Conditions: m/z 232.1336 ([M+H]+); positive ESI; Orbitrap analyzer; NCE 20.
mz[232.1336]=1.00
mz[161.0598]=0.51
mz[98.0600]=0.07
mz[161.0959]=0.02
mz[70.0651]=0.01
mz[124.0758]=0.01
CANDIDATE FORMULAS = C7H17N7S (-1.3 ppm), C14H17NO2 (+1.7 ppm), C11H18FNO3 (-3.2 ppm)
FORMULA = C14H17NO2
CLASS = Phenylpropanoids and polyketides > Cinnamic acids and derivatives
NP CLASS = Alkaloids; Lysine alkaloids
SMILES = COc1ccc(C=CC(=O)N2CCCC2)cc1
NAME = Piperlotine A
REPORTED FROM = Piper sarmentosum, Piper lolot
